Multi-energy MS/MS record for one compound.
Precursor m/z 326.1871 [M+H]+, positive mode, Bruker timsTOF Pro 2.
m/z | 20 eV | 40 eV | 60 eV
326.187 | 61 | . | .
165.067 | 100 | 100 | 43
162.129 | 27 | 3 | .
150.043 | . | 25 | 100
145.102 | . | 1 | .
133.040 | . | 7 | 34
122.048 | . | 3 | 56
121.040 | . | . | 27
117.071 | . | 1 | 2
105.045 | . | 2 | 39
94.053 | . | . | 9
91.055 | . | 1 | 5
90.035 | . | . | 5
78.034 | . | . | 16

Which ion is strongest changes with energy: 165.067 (C8H9N2O2+) at the low end, 150.043 (C7H6N2O2+) at the high end.
1. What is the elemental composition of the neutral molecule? C19H23N3O2
2. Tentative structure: COc1ccc(NC(=O)N2CCC(Cc3ccccc3)C2)c(C)n1
